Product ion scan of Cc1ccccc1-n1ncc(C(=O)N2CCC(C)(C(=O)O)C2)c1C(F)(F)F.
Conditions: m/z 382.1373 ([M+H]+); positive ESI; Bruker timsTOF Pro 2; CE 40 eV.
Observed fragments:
203.062 (2), 205.058 (2), 225.064 (3), 233.053 (18), 235.069 (2), 253.060 (100), 316.127 (3), 362.132 (10)
CCS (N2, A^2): 182.6
